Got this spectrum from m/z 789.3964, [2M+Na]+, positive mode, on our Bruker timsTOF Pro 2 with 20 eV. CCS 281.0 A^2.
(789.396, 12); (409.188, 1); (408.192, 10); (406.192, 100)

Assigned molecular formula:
C22H29N3OS
